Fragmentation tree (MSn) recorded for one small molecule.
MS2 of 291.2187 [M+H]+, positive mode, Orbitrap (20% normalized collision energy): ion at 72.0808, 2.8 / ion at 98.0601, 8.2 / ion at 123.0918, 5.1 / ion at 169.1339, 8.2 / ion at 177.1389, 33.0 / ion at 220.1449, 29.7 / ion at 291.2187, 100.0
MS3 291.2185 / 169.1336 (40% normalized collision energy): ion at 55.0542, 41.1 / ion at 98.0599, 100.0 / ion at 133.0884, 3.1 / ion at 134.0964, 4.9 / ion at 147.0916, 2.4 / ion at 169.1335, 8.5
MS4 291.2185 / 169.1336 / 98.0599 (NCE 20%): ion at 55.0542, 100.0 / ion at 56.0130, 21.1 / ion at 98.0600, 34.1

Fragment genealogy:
C16H27N4O+, minus C7H10N2 gives C9H17N2O+, minus C4H9N gives C5H8NO+
FORMULA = C16H26N4O
SMILES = CN(C)c1ccc(C(C)(C)CNC(=O)N2CCCC2)cn1
